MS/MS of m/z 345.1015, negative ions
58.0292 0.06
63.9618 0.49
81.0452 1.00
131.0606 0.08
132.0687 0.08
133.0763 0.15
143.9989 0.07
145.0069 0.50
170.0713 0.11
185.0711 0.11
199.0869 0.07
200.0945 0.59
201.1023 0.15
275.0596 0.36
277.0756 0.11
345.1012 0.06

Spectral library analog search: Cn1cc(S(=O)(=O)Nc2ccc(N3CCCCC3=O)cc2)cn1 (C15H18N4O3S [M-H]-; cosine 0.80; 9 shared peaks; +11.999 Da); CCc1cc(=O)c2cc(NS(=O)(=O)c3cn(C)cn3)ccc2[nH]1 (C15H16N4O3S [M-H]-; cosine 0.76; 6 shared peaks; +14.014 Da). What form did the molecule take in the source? [M-H]-. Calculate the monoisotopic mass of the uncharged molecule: 346.1100. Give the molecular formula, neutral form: C16H18N4O3S. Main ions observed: 277.0756 C12H13N4O2S-, 275.0596 C12H11N4O2S-, 145.0069 C4H5N2O2S-, 133.0763 C8H9N2-, 132.0687 C8H8N2-, 131.0606 C8H7N2-, 81.0452 C4H5N2-, 63.9618 O2S-. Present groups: amide, aniline nitrogen, sulfonamide, benzene ring, pyrazole. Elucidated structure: Cn1cc(S(=O)(=O)Nc2ccc3c(c2)N(C(=O)C2CC2)CC3)cn1. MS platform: Orbitrap ID-X. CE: NCE 60.
